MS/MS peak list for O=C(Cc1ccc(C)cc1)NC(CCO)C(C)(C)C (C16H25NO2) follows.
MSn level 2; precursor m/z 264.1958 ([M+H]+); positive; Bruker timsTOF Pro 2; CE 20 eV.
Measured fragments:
ions <- data.frame(MZ = c(69.070, 86.097, 97.101, 105.070, 114.128, 115.112, 132.139, 150.092, 218.153, 246.186, 264.196),
  ab = c(4, 10, 50, 45, 9, 7, 54, 100, 3, 58, 84),
  ann = c("C5H9+", "C5H12N+", "C7H13+", "C8H9+", "C7H16N+", "C7H15O+", "C7H18NO+", "C9H12NO+", "C14H20NO+", "C16H24NO+", "C16H26NO2+"))
Ion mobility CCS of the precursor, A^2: 161.9
